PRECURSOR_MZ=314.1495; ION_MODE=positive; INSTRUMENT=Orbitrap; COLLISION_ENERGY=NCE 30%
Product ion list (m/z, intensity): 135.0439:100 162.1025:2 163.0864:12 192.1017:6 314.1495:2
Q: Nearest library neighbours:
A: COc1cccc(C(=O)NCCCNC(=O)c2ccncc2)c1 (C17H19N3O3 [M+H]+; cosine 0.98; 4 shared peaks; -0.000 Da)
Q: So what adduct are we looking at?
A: [M+H]+
Q: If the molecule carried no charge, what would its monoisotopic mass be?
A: 313.1426
Q: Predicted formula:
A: C17H19N3O3
Q: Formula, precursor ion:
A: C17H20N3O3+
Q: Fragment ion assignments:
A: 192.1017 C11H14NO2+; 163.0864 C9H11N2O+; 135.0439 C8H7O2+
Q: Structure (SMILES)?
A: COc1ccccc1C(=O)NCCCNC(=O)c1ccccn1
